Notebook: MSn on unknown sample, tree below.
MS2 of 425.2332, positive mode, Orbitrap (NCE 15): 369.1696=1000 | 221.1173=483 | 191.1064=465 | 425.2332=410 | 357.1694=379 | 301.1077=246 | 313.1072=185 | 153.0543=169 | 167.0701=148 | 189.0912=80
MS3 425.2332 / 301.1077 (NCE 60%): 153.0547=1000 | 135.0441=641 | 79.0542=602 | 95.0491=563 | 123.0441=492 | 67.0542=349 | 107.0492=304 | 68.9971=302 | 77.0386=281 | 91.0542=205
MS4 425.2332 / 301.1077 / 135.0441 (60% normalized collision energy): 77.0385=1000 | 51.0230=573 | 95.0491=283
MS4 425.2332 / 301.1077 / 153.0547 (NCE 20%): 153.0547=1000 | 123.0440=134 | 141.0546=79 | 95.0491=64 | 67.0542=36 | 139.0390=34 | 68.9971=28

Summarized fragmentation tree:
C26H33O5+, minus C9H16 gives C17H17O5+, minus C9H10O3 gives C8H7O2+
C26H33O5+, minus C9H16 gives C17H17O5+, minus C9H8O2 gives C8H9O3+
{"adduct": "[M+H]+", "formula": "C26H32O5", "name": "Licoricidin", "smiles": "COc1c(CC=C(C)C)c(O)cc2c1CC(c1ccc(O)c(CC=C(C)C)c1O)CO2", "main_family": "Fabaceae"}
